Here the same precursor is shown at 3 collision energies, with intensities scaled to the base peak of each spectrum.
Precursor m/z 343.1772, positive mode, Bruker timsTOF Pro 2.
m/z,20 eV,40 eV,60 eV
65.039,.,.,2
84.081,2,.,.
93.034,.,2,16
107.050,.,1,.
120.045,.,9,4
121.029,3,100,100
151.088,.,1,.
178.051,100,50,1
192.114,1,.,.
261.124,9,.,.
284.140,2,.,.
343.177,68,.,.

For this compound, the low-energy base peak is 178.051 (C9H8NO3+) and the high-energy base peak is 121.029 (C7H5O2+).
1. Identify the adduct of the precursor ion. [M+H]+
2. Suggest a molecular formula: C18H22N4O3
3. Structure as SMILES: Cc1cnn(C2CCCN(C(=O)c3ccc(OCC(N)=O)cc3)C2)c1
